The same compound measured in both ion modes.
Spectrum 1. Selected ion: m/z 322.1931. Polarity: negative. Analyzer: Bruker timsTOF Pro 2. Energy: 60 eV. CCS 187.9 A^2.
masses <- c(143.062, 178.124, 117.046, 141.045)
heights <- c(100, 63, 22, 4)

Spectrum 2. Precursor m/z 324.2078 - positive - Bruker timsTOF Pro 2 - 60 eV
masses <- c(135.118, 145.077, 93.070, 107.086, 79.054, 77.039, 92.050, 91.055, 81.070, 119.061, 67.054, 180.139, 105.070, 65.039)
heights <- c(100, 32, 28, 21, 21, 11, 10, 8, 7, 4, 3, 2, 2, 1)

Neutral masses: 323.2004 from 322.1931 as [M-H]-; 323.2005 from 324.2078 as [M+H]+.
Formula: C20H25N3O
Which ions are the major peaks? from the [M+H]+ precursor, 145.077 C9H9N2+; 135.118 C10H15+; 107.086 C8H11+; 93.070 C7H9+; 79.054 C6H7+
Give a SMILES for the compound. CC(NC(=O)C12CC3CC(CC(C3)C1)C2)c1nc2ccccc2[nH]1
